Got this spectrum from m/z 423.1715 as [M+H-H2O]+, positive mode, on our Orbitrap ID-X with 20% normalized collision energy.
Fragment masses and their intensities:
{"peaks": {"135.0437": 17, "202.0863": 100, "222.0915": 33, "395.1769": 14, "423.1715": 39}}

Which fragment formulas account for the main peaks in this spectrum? 395.1769 C26H23N2O2+, 222.0915 C15H12NO+, 202.0863 C12H12NO2+, 135.0437 C8H7O2+. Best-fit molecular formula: C27H24N2O4. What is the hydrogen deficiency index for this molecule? 17. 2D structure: COc1ccc(-c2nc(CN3C(=O)C(O)(c4ccc(C)cc4)c4ccccc43)c(C)o2)cc1.
